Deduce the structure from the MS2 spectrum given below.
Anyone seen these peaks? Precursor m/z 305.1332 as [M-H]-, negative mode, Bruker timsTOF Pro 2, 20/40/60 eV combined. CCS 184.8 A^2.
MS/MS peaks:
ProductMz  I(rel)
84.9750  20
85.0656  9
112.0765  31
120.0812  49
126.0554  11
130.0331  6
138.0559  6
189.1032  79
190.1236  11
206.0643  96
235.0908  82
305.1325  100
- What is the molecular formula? C16H22N2O2S
- Proposed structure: N1(C(=O)C(C)C)CSCC1C(=O)Nc1cccc(C)c1C
- State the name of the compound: N-(2,3-dimethylphenyl)-3-(2-methylpropanoyl)-1,3-thiazolidine-4-carboxamide
